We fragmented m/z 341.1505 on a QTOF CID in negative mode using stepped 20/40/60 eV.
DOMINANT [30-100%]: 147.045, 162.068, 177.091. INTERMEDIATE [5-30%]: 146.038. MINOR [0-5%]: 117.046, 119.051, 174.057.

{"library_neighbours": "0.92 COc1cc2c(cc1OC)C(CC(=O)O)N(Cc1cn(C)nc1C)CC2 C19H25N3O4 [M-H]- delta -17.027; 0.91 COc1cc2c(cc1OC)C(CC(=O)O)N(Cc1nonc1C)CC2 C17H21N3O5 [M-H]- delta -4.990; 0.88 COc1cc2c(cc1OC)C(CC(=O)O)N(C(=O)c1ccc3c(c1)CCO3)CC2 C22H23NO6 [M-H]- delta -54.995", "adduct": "[M-H]-", "neutral_mass": "342.1580", "formula": "C19H22N2O4", "precursor_ion": "C19H21N2O4-", "fragments": "177.091 C11H13O2-; 162.068 C10H10O2-; 147.045 C9H7O2-; 146.038 C9H6O2-", "smiles": "COc1cc2c(cc1OC)CCN(C(C(=O)O)c1cccnc1)CC2"}
